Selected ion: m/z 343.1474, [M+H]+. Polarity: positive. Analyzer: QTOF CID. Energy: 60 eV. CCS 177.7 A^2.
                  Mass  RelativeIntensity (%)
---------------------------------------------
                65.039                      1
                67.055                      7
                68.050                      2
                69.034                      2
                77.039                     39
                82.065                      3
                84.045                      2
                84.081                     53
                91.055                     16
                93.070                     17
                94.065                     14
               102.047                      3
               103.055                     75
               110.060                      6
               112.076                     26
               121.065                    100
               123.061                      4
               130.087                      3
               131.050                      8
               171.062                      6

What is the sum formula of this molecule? C16H20F2N2O4
Deduce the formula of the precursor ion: C16H21F2N2O4+
Exercise: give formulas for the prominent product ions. 112.076 C6H10NO+, 103.055 C8H7+, 93.070 C7H9+, 84.081 C5H10N+, 77.039 C6H5+
Unsaturation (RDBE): 7
Which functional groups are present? carboxylic acid; urea; benzene ring; piperidine
What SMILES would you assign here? CC(NC(=O)N1CCC(C(=O)O)CC1)c1cccc(OC(F)F)c1
